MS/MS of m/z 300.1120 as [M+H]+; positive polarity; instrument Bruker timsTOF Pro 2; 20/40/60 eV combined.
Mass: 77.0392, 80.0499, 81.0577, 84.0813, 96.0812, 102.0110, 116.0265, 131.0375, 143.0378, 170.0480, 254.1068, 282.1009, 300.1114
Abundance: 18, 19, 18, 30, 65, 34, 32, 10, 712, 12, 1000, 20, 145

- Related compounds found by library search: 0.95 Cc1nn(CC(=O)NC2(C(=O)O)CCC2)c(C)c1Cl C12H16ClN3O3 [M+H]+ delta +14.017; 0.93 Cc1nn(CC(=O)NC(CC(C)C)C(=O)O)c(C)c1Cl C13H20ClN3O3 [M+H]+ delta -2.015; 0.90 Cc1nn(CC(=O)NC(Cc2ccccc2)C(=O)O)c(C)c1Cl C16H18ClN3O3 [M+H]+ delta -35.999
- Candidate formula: C13H18ClN3O3
- What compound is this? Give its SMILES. Cc1nn(CC(=O)NC2(C(=O)O)CCCC2)c(C)c1Cl
